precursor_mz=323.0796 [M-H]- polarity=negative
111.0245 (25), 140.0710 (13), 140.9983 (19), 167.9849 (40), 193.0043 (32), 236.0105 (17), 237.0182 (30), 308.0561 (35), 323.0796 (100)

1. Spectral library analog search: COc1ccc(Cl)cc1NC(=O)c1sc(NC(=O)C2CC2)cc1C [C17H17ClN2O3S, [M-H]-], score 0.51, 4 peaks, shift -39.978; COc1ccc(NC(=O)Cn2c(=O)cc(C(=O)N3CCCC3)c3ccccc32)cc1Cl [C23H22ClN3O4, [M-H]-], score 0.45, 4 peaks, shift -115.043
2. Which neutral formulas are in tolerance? C14H17N2O5P (-1.9 ppm), C9H17F4N2O4P (+2.1 ppm), C15H17ClN2O4 (-2.5 ppm), C12H17FO9 (+3.8 ppm), C14H14F2N4OS (+3.8 ppm); 37 CHNOPSFCl formulas within 5 ppm
3. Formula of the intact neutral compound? C15H17ClN2O4
4. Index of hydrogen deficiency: 8
5. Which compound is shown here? 1-(3-chloro-4-methoxyphenyl)-3-(4-morpholinyl)-2,5-pyrrolidinedione
6. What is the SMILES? N1(c2ccc(OC)c(Cl)c2)C(=O)CC(N2CCOCC2)C1=O
7. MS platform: Orbitrap ID-X
8. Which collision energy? merged NCE 20/30/60
